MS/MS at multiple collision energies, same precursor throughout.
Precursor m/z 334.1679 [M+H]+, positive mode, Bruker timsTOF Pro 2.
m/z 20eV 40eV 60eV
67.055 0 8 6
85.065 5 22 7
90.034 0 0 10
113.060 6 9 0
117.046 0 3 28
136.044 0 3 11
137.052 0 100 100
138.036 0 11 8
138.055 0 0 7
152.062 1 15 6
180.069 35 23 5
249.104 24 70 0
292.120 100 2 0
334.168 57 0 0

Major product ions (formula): 292.120 C13H15FN5O2+; 180.069 C7H7FN5+; 138.036 C7H5FNO+; 85.065 C5H9O+
Molecular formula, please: C16H20FN5O2
Predicted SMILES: CC(C)n1nnnc1-c1ccc(NC(=O)C2CCCOC2)cc1F
Proper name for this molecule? N-{3-fluoro-4-[1-(propan-2-yl)-1H-1,2,3,4-tetrazol-5-yl]phenyl}oxane-3-carboxamide
